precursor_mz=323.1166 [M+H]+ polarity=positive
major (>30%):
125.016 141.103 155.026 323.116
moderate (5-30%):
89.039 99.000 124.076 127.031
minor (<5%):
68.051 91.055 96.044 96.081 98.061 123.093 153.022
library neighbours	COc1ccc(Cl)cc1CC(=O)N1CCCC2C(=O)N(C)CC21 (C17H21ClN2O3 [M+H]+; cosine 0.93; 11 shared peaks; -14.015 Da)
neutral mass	322.1084
formula	C16H19ClN2O3
smiles	COc1ccc(Cl)cc1CC(=O)N1CCCC2C(=O)NCC21
instrument	Bruker timsTOF Pro 2
collision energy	stepped 20/40/60 eV
